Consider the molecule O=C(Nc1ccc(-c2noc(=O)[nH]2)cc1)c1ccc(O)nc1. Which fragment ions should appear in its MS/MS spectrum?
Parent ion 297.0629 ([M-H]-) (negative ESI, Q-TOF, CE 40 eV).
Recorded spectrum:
# M/Z|RelativeIntensity
93.0220|5
94.0299|54
131.0485|100
133.0399|7
158.0350|14
211.0522|3
253.0708|10
254.0578|9
